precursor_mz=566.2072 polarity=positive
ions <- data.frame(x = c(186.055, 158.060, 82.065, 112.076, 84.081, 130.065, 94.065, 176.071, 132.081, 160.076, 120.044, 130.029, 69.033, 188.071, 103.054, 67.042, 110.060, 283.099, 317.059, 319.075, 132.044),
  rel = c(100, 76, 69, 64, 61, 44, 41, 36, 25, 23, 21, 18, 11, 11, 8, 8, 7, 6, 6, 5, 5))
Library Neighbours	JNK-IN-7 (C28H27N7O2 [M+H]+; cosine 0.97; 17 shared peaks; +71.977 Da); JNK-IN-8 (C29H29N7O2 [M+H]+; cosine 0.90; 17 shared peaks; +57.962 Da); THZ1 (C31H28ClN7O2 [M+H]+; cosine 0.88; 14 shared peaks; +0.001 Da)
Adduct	[M+H]+
Neutral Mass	565.1993
Candidate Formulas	C28H37ClNO7P (+0.5 ppm), C31H28ClN7O2 (+1.1 ppm), C26H25F6N7O (-4.5 ppm); 260 CHNOPSFCl formulas within 5 ppm
Formula	C31H28ClN7O2
Fragments	186.055 C11H8NO2+; 176.071 C10H10NO2+; 158.060 C10H8NO+; 130.065 C9H8N+; 112.076 C6H10NO+; 94.065 C6H8N+; 84.081 C5H10N+; 82.065 C5H8N+
Rdbe	21
Smiles	CN(C)CC=CC(=O)Nc1cccc(C(=O)Nc2cccc(Nc3ncc(Cl)c(-c4c[nH]c5ccccc45)n3)c2)c1
Name	THZ2
Instrument	Orbitrap ID-X
Collision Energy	NCE 60%
